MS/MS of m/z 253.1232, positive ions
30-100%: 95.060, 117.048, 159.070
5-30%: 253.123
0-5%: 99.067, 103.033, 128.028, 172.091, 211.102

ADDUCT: [M+H]+
NEUTRAL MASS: 252.1157
CANDIDATE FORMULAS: C11H22Cl2N2 (-0.3 ppm), C10H16N6S (+0.8 ppm), C17H16O2 (+3.5 ppm), C7H17FN6OS (-3.7 ppm); 8 CHNOPSFCl formulas within 5 ppm
FORMULA: C10H16N6S
RDBE: 6
CLASS: Azoles / Imidazoles
SMILES: C(CNC(=NC)NC#N)SCc1nc[nH]c1C
NAME: cimetidine
INSTRUMENT: Orbitrap ID-X
COLLISION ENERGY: NCE 20
